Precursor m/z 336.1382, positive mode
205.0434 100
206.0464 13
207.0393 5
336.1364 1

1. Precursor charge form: [M+H]+
2. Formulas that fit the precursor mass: C11H24F3N3OS2 (-1.1 ppm), C16H21N3O3S (+1.7 ppm), C12H25Cl2F2N3O (-10.0 ppm); 59 CHNOPSFCl formulas within 10 ppm
3. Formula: C16H21N3O3S
4. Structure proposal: Cc1cc(C(=O)NCCC(=O)OC(C)C)c(C)n1-c1nccs1
5. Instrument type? Bruker timsTOF Pro 2
6. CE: 20 eV
7. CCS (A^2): 183.9
